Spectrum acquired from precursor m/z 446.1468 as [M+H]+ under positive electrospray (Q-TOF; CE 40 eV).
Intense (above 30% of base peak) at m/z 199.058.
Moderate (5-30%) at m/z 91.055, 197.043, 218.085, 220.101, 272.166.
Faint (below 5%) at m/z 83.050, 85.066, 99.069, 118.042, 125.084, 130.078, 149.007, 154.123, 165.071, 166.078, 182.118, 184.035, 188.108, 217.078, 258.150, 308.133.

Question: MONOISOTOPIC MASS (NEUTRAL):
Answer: 445.1382
Question: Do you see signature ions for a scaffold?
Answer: 91.055 = benzyl/tropylium
Question: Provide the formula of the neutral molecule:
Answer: C23H27NO4S2
Question: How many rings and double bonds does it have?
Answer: 11
Question: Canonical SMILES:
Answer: O=C(C(Sc1ccccc1)c1ccccc1)N(CC1CCCO1)C1CCS(=O)(=O)C1
